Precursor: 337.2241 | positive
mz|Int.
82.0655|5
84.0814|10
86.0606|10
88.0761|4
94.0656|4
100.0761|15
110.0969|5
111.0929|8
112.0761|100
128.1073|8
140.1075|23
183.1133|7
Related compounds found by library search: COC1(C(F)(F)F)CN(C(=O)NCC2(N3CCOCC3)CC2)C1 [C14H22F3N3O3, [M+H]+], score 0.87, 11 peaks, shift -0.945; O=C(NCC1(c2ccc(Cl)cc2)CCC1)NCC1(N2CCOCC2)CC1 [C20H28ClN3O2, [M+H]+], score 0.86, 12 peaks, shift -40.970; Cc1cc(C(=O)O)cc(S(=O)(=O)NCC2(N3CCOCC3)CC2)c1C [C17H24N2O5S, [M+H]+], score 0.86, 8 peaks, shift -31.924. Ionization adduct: [M+H]+. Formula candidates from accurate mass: C14H29FN4O4 (-1.4 ppm), C17H28N4O3 (+2.0 ppm), C11H29N8O2P (+5.1 ppm); 18 CHNOPSFCl formulas within 10 ppm. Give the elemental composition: C17H28N4O3. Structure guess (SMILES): O=C(NCC1CC(=O)N(C2CC2)C1)NCC1(N2CCOCC2)CC1. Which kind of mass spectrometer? Bruker timsTOF Pro 2. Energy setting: 60 eV. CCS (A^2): 172.9.
